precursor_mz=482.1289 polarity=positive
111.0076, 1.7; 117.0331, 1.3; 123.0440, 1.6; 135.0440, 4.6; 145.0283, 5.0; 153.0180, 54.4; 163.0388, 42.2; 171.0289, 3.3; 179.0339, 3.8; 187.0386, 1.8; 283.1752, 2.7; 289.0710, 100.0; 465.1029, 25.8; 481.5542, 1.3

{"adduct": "[M+NH4]+", "neutral_mass": "464.0955", "candidate_formulas": "C21H20O12 (-0.9 ppm), C21H11F3N8O2 (-1.4 ppm), C21H23Cl2N4O2P (+3.2 ppm); 209 CHNOPSFCl formulas within 5 ppm", "formula": "C21H20O12", "fragments": "465.1029 C21H21O12+, 289.0710 C15H13O6+, 179.0339 C9H7O4+, 163.0388 C9H7O3+, 153.0180 C7H5O4+, 145.0283 C9H5O2+, 135.0440 C8H7O2+", "class": "Flavonoid glycosides", "groups": "carboxylic acid; ketone; phenol; alcohol; glycoside; benzene ring", "name": "Eriodictyol 7-O-glucuronide", "smiles": "O=C1CC(c2ccc(O)c(O)c2)Oc2cc(OC3OC(C(=O)O)C(O)C(O)C3O)cc(O)c21", "main_family": "Asteraceae", "instrument": "Orbitrap ID-X", "collision_energy": "NCE 15/20/60 merged"}
